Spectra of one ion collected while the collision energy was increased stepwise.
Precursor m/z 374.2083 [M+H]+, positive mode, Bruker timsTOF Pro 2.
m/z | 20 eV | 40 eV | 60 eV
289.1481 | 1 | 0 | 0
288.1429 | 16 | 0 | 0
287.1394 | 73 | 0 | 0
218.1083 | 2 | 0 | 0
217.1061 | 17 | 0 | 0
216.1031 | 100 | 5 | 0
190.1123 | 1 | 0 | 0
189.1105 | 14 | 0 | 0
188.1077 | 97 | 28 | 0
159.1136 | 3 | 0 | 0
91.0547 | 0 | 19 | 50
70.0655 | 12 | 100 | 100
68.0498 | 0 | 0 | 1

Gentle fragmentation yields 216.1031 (C13H14NO2+) as the main ion, while stronger fragmentation makes 70.0655 (C4H8N+) the main ion.
- Molecular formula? C20H27N3O4
- Please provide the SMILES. CN(CC(=O)N1CCOCC1)C(=O)C1CCCN1C(=O)Cc1ccccc1
